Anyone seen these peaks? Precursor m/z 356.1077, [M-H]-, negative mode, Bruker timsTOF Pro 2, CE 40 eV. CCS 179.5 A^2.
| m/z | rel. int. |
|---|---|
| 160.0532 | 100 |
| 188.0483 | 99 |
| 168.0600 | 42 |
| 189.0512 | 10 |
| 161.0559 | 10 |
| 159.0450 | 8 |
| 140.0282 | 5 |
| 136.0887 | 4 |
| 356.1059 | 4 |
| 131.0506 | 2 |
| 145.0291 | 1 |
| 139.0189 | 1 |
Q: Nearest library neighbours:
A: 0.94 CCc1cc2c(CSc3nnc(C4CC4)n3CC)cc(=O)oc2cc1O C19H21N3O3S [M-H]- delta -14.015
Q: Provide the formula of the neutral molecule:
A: C18H19N3O3S
Q: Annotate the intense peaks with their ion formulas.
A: 168.0600 C7H10N3S-, 159.0450 C10H7O2-, 140.0282 C5H6N3S-
Q: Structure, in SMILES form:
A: c1(O)ccc2c(CSc3nnc(C4CC4)n3CC)cc(=O)oc2c1C
